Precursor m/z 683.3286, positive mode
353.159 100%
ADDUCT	[2M+Na]+
FORMULA	C17H22N4O3
INSTRUMENT	Bruker timsTOF Pro 2
COLLISION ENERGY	20/40/60 eV combined
CCS	243.1
